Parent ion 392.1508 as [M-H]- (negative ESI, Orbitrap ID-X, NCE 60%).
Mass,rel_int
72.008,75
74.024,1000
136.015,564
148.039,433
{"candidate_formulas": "C23H23NO5 (+1.2 ppm), C12H27F3N5O2PS (+1.4 ppm), C21H25F2NO2S (+1.7 ppm); 54 CHNOPSFCl formulas within 5 ppm", "formula": "C23H23NO5", "fragments": "72.008 C2H2NO2-", "smiles": "NC(C(=O)O)C(O)c1ccc(OCc2ccccc2)c(OCc2ccccc2)c1"}
